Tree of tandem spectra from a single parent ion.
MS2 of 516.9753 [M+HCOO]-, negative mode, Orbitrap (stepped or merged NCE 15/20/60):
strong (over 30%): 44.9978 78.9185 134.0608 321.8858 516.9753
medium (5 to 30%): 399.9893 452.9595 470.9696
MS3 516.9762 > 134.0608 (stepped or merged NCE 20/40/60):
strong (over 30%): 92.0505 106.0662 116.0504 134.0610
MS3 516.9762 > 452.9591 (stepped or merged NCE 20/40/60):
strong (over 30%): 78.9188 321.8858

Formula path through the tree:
C22H19Br2N2O3- -(C14H11Br2NO2)-> C8H8NO-
C22H19Br2N2O3- -(CH4O3)-> C21H15Br2N2-
{"formula": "C21H18Br2N2O", "class": "Benzenoids > Benzene and substituted derivatives > Biphenyls and derivatives", "smiles": "OC(CNc1ccccc1)Cn1c2ccc(Br)cc2c2cc(Br)ccc21", "name": "P7C3"}
